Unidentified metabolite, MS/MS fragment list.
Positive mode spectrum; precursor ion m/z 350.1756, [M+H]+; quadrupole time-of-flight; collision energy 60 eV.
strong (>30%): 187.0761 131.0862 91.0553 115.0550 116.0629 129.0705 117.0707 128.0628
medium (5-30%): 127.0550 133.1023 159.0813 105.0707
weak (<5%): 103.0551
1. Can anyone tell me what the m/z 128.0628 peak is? C10H8+
2. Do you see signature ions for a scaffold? 91.0553 = benzyl/tropylium
3. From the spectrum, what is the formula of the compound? C22H23NO3
4. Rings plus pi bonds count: 12
5. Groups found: amide; alcohol; benzene ring; furan
6. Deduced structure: Cc1ccc(C)c2c(C)c(C(=O)NC3(CO)Cc4ccccc4C3)oc12
7. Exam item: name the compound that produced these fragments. N-[2-(hydroxymethyl)-2,3-dihydro-1H-inden-2-yl]-3,4,7-trimethyl-1-benzofuran-2-carboxamide
